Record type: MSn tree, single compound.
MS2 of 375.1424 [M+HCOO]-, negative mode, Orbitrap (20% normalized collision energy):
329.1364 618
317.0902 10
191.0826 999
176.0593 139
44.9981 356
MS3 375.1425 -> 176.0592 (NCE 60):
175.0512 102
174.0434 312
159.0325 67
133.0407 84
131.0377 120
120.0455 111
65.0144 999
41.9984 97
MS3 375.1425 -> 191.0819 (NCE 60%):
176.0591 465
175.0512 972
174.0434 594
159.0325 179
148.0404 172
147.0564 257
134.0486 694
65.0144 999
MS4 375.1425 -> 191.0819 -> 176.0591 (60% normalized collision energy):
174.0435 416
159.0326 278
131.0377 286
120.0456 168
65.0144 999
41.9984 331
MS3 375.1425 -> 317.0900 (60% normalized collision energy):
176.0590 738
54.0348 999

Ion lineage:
C16H19N6O5- -(C7H11N4O3)-> C9H8N2O2-
C16H19N6O5- -(C6H8N4O3)-> C10H11N2O2- -(CH3)-> C9H8N2O2-
C16H19N6O5- -(C2H6N2)-> C14H13N4O5-
Based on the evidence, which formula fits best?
C15H18N6O3
Compound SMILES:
COc1cc2c(cc1NC(=O)NCc1cnn(C)n1)NC(=O)CC2
